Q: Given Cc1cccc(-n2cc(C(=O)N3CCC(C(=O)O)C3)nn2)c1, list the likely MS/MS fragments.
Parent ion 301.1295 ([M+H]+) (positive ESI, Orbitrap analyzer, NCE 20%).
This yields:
273.1239 6
245.1289 4
212.1073 3
176.0708 14
162.0915 4
160.0758 64
158.0601 100
142.0500 12
116.0706 4
114.0550 5
98.0601 12
70.0651 32
